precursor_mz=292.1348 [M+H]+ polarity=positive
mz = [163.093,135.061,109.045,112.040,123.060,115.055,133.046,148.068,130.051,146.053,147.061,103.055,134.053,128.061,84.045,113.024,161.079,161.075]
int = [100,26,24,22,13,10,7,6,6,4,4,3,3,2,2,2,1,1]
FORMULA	C16H18FNO3
PRECURSOR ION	C16H19FNO3+
SMILES	CC1CCc2c(F)cccc2C1NC(=O)C1CC1C(=O)O
NAME	2-[(5-fluoro-2-methyl-1,2,3,4-tetrahydronaphthalen-1-yl)carbamoyl]cyclopropane-1-carboxylic acid
INSTRUMENT	Bruker timsTOF Pro 2
COLLISION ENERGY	stepped 20/40/60 eV
CCS	167.4
